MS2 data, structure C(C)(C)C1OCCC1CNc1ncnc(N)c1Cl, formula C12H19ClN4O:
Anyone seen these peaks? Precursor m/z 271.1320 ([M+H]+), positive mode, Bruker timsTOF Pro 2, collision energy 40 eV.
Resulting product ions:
# Ion m/z,Relative intensity %,annotation
145.0288,100,C4H6ClN4+
157.0286,47,C5H6ClN4+
118.0173,19,
271.1336,11,C12H20ClN4O+
109.1022,2,C8H13+
83.0864,2,C6H11+
CCS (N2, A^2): 163.1
